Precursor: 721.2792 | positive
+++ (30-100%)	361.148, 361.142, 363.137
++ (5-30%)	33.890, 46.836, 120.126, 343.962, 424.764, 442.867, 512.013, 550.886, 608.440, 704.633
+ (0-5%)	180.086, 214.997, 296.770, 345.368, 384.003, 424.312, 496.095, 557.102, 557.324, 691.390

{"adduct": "[2M+H]+", "neutral_mass": "360.1353", "formula": "C18H21ClN4O2", "instrument": "Bruker timsTOF Pro 2", "collision_energy": "40 eV", "ccs": "242.5"}
